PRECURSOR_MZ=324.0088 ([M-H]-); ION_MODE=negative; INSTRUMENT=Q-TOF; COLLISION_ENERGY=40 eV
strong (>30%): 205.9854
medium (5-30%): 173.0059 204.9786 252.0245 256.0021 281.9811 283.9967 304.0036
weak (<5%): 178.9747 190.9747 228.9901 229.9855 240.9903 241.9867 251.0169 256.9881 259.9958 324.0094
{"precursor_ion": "C13H8F2N3OS2-", "fragments": "304.0036 C13H7FN3OS2-; 283.9967 C13H6N3OS2-; 205.9854 C8H4N3S2-; 190.9747 C8H3N2S2-", "neutral_losses": "FH (hydrogen fluoride) to 304.0036", "formula": "C13H9F2N3OS2", "rdbe": "10", "groups": "amide, benzene ring, thiazole", "smiles": "O=C(Nc1nc2ccc3scnc3c2s1)C1CC(F)(F)C1"}
